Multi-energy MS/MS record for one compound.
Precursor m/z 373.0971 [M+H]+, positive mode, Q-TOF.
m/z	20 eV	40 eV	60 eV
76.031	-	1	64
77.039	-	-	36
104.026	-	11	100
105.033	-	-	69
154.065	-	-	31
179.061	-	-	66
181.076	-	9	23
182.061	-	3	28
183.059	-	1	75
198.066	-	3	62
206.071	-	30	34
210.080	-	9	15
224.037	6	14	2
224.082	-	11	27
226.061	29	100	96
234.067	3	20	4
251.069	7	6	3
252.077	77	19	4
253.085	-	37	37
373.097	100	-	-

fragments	252.077 C14H10N3O2+, 234.067 C14H8N3O+, 224.082 C13H10N3O+, 224.037 C10H10NO3S+, 206.071 C13H8N3+, 183.059 C8H11N2OS+, 105.033 C7H5O+, 77.039 C6H5+
formula	C17H16N4O4S
smiles	O=C(Nc1ccc2[nH]c(=O)[nH]c2c1)c1cccc(S(=O)(=O)NC2CC2)c1
name	3-(cyclopropylsulfamoyl)-N-(2-oxo-2,3-dihydro-1H-1,3-benzodiazol-5-yl)benzamide
